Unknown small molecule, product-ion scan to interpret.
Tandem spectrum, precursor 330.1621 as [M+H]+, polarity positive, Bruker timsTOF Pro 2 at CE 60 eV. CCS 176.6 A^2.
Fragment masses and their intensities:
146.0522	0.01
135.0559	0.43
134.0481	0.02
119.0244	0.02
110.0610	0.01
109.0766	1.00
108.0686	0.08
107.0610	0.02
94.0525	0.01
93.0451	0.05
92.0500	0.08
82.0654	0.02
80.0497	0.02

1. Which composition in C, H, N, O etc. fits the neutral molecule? C18H20FN3O2
2. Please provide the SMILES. Cc1cc(NC(=O)NCC2CCOC2c2ccc(F)cc2)ccn1
